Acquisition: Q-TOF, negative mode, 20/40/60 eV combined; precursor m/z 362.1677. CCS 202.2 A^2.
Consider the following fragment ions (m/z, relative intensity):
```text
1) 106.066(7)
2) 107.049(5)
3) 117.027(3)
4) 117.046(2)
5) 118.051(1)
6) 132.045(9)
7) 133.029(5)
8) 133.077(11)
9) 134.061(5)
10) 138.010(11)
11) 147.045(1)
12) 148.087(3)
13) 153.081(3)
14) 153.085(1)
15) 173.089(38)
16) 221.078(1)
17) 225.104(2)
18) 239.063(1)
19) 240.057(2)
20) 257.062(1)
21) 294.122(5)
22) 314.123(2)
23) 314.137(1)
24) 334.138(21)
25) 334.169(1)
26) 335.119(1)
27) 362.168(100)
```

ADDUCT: [M-H]-
NEUTRAL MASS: 363.1758
PRECURSOR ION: C19H22F2N3O2-
FRAGMENTS: 334.138 C17H18F2N3O2-; 294.122 C17H16N3O2-; 173.089 C8H11F2N2-; 138.010 C5HFN3O-; 134.061 C8H8NO-; 133.077 C8H9N2-; 132.045 C8H6NO-; 106.066 C7H8N-
NEUTRAL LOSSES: C2H4 (ethylene) to 334.138
FORMULA: C19H23F2N3O2
RDBE: 9
GROUPS: amide, benzene ring, pyrazole
SMILES: Cc1cccc2c1OCCC2NC(=O)c1cnn(CC(C)C)c1C(F)F
